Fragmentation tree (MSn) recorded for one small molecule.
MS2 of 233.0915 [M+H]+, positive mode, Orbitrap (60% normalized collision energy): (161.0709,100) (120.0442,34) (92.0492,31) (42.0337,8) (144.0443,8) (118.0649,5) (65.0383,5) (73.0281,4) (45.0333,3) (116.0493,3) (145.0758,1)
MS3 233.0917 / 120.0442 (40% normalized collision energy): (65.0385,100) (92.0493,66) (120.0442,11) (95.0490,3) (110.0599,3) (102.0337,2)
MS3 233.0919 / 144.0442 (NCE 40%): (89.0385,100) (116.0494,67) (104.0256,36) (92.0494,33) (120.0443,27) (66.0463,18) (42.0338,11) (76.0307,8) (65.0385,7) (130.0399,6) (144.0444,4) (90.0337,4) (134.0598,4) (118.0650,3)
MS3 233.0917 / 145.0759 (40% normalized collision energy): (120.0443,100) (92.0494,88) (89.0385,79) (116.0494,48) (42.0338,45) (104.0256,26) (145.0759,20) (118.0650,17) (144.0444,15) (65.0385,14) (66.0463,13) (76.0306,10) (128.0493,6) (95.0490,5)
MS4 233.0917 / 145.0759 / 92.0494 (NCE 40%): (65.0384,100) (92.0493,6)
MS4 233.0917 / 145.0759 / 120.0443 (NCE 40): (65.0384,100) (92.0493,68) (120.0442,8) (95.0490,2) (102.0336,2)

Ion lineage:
C12H13N2O3+, minus C3H7NO2 gives C9H6NO+
C12H13N2O3+, minus C3H4O3 gives C9H9N2+, minus C3H3N gives C6H6N+
1. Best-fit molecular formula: C12H12N2O3
2. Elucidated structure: Cc1nc2ccccc2c(=O)n1CCC(=O)O
3. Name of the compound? 3-(2-METHYL-4-OXO-4H-QUINAZOLIN-3-YL)-PROPIONIC ACID
